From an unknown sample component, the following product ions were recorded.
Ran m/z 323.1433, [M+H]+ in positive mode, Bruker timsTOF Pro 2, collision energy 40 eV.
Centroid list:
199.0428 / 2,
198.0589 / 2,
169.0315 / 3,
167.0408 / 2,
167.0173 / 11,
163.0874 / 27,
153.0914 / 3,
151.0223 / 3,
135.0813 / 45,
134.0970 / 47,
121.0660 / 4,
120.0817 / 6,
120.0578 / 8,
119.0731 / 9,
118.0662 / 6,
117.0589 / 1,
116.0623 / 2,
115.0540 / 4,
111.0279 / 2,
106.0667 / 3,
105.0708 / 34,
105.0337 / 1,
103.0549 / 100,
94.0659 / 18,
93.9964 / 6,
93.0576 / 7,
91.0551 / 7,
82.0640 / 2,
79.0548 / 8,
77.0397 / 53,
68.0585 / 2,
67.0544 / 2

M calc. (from [M+H]+): 323.1433 - 1.0073 = 322.1360 Da
45 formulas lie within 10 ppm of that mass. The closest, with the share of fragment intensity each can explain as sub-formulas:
C16H22N2O3S +2.8 ppm, 99%
C10H23N6O2PS +6.0 ppm, 98%
C9H19FN8O2S +7.6 ppm, 98%
Coverage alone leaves C16H22N2O3S and C10H23N6O2PS tied. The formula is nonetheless C16H22N2O3S (+2.8 ppm, RDBE 7).
Given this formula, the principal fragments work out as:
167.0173 C8H7O2S+, loss of C8H16N2O
135.0813 C9H11O+, loss of C7H12N2O2S
120.0578 C8H8O+, loss of C8H15N2O2S
105.0708 C8H9+, loss of C8H14N2O3S
103.0549 C8H7+, loss of C8H16N2O3S
94.0659 C6H8N+, loss of C10H15NO3S
91.0551 C7H7+, loss of C9H16N2O3S; benzyl/tropylium
79.0548 C6H7+, loss of C10H16N2O3S
77.0397 C6H5+, loss of C10H18N2O3S; phenyl
In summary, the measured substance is COCCc1ccc(S(=O)(=O)N(C)C(C)(C#N)C2CC2)cc1, of composition C16H22N2O3S.
